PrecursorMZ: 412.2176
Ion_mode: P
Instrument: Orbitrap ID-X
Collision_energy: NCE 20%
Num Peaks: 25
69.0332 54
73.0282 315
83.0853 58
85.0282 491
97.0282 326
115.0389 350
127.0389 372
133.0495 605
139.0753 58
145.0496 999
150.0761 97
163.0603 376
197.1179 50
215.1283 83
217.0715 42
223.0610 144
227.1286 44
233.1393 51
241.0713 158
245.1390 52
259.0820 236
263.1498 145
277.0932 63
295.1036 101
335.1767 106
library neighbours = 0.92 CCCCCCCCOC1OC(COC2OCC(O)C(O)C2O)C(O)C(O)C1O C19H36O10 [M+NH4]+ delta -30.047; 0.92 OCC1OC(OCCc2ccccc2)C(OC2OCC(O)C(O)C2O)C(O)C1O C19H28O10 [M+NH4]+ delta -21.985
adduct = [M+NH4]+
formula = C17H30O10
class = Fatty acyl glycosides
smiles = CCC=CCCOC1OC(COC2OCC(O)C(O)C2O)C(O)C(O)C1O
name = (Z)-3-Hexenylvicianoside
